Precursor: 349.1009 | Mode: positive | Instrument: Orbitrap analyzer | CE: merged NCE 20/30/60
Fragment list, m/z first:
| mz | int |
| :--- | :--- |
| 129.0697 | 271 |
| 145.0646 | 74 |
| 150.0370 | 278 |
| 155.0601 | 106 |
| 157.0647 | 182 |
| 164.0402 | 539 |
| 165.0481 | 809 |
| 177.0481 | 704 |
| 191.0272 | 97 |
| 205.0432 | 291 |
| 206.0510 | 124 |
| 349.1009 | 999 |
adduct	[M+H]+
neutral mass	348.0932
precursor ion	C20H17N2O2S+
fragments	205.0432 C10H9N2OS+; 177.0481 C9H9N2S+; 165.0481 C8H9N2S+; 164.0402 C8H8N2S+; 150.0370 C8H8NS+
formula	C20H16N2O2S
rdbe	14
groups	amide; benzene ring; thiazole
smiles	Cc1cccc2sc(NC(=O)COc3ccc4ccccc4c3)nc12
name	N-(4-methylbenzo[d]thiazol-2-yl)-2-(naphthalen-2-yloxy)acetamide
